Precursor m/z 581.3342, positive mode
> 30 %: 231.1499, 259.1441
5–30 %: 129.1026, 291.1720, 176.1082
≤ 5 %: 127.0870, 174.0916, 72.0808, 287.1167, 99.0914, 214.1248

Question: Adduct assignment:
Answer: [2M+H]+
Question: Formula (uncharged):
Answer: C16H22N2O3
Question: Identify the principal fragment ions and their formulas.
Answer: 291.1720 C16H23N2O3+; 259.1441 C15H19N2O2+; 231.1499 C14H19N2O+; 176.1082 C11H14NO+; 174.0916 C11H12NO+; 129.1026 C6H13N2O+; 127.0870 C6H11N2O+; 72.0808 C4H10N+
Question: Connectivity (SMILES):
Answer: COCc1cccc(CC(=O)N2CCCNC(=O)C2C)c1
Question: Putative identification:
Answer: 4-{2-[3-(methoxymethyl)phenyl]acetyl}-3-methyl-1,4-diazepan-2-one
Question: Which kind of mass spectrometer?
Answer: Bruker timsTOF Pro 2
Question: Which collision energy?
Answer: 40 eV
Question: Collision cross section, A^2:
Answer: 226.3
